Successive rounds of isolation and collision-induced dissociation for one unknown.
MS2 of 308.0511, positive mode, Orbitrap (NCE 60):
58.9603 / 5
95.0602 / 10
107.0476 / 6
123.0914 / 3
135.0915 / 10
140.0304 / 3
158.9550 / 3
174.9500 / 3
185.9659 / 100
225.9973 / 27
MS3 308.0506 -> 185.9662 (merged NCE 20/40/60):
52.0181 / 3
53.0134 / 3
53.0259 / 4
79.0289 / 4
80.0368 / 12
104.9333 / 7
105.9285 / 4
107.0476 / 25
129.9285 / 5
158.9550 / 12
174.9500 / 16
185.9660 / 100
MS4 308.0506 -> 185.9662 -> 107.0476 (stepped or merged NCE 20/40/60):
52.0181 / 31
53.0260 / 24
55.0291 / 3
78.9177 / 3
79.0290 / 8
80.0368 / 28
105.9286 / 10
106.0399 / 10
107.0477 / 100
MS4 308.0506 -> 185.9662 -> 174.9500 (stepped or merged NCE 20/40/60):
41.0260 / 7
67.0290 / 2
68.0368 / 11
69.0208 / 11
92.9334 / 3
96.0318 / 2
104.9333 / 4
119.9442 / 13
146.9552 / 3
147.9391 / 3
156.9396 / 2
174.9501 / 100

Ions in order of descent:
C12H15BrN5+ -(C7H10N2)-> C5H5BrN3+ -(Br)-> C5H5N3+
Q: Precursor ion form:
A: [M+H]+
Q: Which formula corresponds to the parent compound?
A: C12H14BrN5
Q: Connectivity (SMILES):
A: Cc1cnn(CC2CN(c3ncc(Br)cn3)C2)c1
